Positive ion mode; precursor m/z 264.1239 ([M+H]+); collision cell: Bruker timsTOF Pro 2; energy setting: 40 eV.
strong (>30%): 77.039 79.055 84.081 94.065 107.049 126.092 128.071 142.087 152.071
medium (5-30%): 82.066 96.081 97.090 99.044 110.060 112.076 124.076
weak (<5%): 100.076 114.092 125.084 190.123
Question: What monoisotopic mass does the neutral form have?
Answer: 263.1158
Question: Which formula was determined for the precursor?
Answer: C14H18NO4+
Question: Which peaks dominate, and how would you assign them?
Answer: 126.092 C7H12NO+, 107.049 C7H7O+, 77.039 C6H5+
Question: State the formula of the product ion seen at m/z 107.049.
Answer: C7H7O+
Question: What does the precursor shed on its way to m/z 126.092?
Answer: C7H6O3
Question: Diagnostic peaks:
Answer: 84.081 = tetrahydropyridinium (piperidine type); 77.039 = phenyl
Question: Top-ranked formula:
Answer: C14H17NO4
Question: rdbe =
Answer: 7
Question: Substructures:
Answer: carboxylic acid, amide, benzene ring, piperidine
Question: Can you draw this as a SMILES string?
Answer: C1CCN(C(=O)COc2ccccc2)CC1C(=O)O
